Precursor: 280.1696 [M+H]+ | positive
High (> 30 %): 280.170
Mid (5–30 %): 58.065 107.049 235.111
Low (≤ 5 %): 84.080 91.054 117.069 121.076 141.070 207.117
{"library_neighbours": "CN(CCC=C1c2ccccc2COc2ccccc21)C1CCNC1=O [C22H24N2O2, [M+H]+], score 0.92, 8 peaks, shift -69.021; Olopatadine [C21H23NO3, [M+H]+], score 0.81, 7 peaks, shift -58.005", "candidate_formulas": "C19H21NO (0.0 ppm), C11H23ClFN5 (-1.0 ppm), C9H19F2N7O (+1.5 ppm), C11H25N3O3S (+2.4 ppm); 6 CHNOPSFCl formulas within 5 ppm", "formula": "C19H21NO", "class": "Benzoxepines / Dibenzoxepines", "name": "doxepin", "smiles": "CN(C)CCC=C1c2ccccc2COc2ccccc21", "instrument": "Orbitrap ID-X", "collision_energy": "NCE 20%"}
